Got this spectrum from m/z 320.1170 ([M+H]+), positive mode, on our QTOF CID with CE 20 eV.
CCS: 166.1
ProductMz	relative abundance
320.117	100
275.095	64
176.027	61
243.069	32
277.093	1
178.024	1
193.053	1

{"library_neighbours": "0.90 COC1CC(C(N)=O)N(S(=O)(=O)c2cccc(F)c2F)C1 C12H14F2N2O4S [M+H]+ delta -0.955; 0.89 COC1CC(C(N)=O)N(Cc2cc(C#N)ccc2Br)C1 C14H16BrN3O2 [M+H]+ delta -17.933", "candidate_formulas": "C13H19ClFN3O3 (-0.5 ppm), C16H18ClN3O2 (+3.0 ppm), C14H14F5N3 (-3.3 ppm), C9H23ClFN5S2 (+9.3 ppm); 53 CHNOPSFCl formulas within 10 ppm", "formula": "C16H18ClN3O2", "fragments": "275.095 C15H16ClN2O+, 243.069 C14H12ClN2+, 176.027 C10H7ClN+", "smiles": "COC1CC(C(N)=O)N(Cc2ccc(Cl)c3cccnc23)C1"}
